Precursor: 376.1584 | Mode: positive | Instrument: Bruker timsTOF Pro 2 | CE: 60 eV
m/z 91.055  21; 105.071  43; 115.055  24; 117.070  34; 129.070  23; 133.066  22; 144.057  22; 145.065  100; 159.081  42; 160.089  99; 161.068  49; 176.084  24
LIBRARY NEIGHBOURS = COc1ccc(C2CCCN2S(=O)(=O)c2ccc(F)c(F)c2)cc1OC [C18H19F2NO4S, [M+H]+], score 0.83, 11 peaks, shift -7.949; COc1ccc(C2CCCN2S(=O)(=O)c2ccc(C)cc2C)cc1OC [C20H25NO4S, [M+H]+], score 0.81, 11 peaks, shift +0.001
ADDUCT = [M+H]+
FORMULA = C20H25NO4S
SMILES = C1(c2ccc(OC)c(OC)c2)CCCN1S(=O)(=O)c1cc(C)ccc1C
NAME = 2-(3,4-dimethoxyphenyl)-1-(2,5-dimethylbenzenesulfonyl)pyrrolidine
